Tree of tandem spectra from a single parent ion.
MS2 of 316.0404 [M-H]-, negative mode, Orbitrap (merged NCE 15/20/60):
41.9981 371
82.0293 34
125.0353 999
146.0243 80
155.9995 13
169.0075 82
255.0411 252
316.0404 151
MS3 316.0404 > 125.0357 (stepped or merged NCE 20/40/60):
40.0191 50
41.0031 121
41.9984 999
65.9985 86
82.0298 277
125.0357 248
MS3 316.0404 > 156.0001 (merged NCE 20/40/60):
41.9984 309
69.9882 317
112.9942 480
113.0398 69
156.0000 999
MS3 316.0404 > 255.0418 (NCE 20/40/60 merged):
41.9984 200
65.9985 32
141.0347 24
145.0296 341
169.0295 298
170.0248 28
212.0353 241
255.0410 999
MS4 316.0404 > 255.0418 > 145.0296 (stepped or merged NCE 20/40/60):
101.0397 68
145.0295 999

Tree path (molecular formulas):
C14H10N3O4S- -(C9H5NO2S)-> C5H5N2O2-
C14H10N3O4S- -(C9H6NO2)-> C5H4N2O2S-
C14H10N3O4S- -(CH3NS)-> C13H7N2O4- -(C4H2N2O2)-> C9H5O2-
Formula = C14H11N3O4S
Smiles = O=C1c2ccccc2C(=O)N1CSCc1cc(=O)[nH]c(=O)[nH]1
